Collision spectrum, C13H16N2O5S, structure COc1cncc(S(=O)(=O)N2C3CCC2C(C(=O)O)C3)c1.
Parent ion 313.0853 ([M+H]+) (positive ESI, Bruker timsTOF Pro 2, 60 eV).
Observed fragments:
68.0498 (17, C4H6N+), 77.0386 (8, C6H5+), 78.0338 (14, C5H4N+), 79.0415 (11, C5H5N+), 79.0542 (9, C6H7+), 80.0496 (21, C5H6N+), 93.0212 (33, C5H3NO+), 94.0651 (6, C6H8N+), 95.0728 (4, C6H9N+), 108.0448 (45, C6H6NO+), 109.0525 (100, C6H7NO+), 126.0557 (4, C6H8NO2+), 189.0332 (5, C6H9N2O3S+)
